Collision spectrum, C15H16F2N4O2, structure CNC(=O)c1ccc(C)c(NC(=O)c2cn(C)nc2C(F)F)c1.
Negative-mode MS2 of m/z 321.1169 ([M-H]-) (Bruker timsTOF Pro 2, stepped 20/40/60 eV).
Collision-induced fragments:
**dominant** 91.0306 [C5H3N2-] / 189.0672 [C10H9N2O2-] / 321.1173 [C15H15F2N4O2-]
**intermediate** 111.0360 [C5H4FN2-] / 131.0428 [C5H5F2N2-] / 132.0457 [C8H6NO-]
CCS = 178.9
